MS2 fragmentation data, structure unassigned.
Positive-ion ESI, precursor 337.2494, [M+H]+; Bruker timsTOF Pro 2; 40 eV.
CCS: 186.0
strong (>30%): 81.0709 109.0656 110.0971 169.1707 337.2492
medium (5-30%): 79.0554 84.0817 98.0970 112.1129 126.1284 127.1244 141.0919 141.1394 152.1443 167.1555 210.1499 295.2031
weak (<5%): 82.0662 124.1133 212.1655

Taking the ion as [M+H]+, the neutral mass is 337.2494 - 1.0073 = 336.2421 Da.
10 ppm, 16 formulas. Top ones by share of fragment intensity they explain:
C19H32N2O3 +2.5 ppm, 71%
C13H33N6O2P +5.5 ppm, 63%
C12H29FN8O2 +7.1 ppm, 61%
Chosen: C19H32N2O3. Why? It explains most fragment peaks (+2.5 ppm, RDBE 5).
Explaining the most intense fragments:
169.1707 C10H21N2+, loss of C9H12O3
152.1443 C10H18N+, loss of C9H15NO3
141.0919 C8H13O2+, loss of C11H20N2O
127.1244 C7H15N2+, loss of C12H18O3
126.1284 C8H16N+, loss of C11H17NO3
110.0971 C7H12N+, loss of C12H21NO3
109.0656 C7H9O+, loss of C12H24N2O2
84.0817 C5H10N+, loss of C14H23NO3
81.0709 C6H9+, loss of C13H24N2O3
Product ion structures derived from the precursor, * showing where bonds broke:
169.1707 *N1CCC2CCC(C1)N2C(C)C
152.1443 *CCC1CCC(C*)N1C(C)C
141.0919 *C1CCC(C(=O)OC)CC1
127.1244 *N1CCC2CCC(C1)N2*
It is methyl (1r,4r)-4-[9-(propan-2-yl)-3,9-diazabicyclo[4.2.1]nonane-3-carbonyl]cyclohexane-1-carboxylate, C19H32N2O3; SMILES string COC(=O)C1CCC(C(=O)N2CCC3CCC(C2)N3C(C)C)CC1.
